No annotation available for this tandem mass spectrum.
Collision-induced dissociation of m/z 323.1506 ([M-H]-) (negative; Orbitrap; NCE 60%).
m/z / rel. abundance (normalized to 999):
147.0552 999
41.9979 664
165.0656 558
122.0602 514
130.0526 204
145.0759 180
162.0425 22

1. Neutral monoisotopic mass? 324.1586
2. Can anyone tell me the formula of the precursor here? C18H19N4O2-
3. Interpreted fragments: 165.0656 C8H9N2O2-, 147.0552 C8H7N2O-, 41.9979 CNO-
4. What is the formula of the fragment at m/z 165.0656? C8H9N2O2-
5. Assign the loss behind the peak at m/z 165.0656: C10H10N2
6. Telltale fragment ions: 41.9979 = cyanate
7. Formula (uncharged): C18H20N4O2
8. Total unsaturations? 11
9. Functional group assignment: amide; benzene ring; pyridine; imidazole
10. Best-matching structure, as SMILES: Cc1cc(C)c(C(=O)NCCc2nc3ccccc3n2C)c(=O)[nH]1
